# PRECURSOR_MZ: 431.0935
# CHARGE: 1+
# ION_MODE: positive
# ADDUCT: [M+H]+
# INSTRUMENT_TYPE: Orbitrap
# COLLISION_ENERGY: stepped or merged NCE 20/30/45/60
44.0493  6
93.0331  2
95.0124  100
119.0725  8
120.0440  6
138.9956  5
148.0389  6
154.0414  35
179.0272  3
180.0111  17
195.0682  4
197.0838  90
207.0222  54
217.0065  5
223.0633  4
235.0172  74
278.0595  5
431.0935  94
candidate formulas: C20H19ClN4O3S (-1.0 ppm), C15H19ClF4N4O2S (+2.1 ppm), C13H10F4N10O3 (-2.6 ppm), C12H16FN10O3PS (+3.0 ppm), C12H17F3N6O6S (-4.7 ppm); 153 CHNOPSFCl formulas within 5 ppm
formula: C20H19ClN4O3S
smiles: O=C(Nc1nc(CC(=O)N2CCN(c3cccc(Cl)c3)CC2)cs1)c1ccco1
